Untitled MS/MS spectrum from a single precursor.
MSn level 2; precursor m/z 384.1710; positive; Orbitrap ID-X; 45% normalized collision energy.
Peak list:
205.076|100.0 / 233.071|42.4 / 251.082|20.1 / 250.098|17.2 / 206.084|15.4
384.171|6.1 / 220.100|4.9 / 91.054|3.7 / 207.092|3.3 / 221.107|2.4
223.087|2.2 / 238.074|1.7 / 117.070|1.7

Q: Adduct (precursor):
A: [M+H]+
Q: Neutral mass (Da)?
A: 383.1634
Q: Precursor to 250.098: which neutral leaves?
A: C9H10O
Q: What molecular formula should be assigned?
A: C24H21N3O2
Q: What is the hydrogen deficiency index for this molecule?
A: 16
Q: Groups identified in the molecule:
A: amide; alcohol; benzene ring; pyridine
Q: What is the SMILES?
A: O=C(NC(CO)Cc1ccccc1)c1cc(-c2ccccn2)nc2ccccc12
